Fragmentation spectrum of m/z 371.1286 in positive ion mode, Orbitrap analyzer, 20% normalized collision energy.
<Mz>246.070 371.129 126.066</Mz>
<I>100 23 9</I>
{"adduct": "[M+H]+", "neutral_mass": "370.1212", "precursor_ion": "C17H19N6O2S+", "fragments": "246.070 C12H12N3OS+, 126.066 C5H8N3O+", "formula": "C17H18N6O2S", "rdbe": "12", "groups": "amide, methoxy, piperidine, thiophene, pyrimidine", "smiles": "COc1cc(NC(=O)C2CCCN(c3ncnc4sccc34)C2)ncn1"}
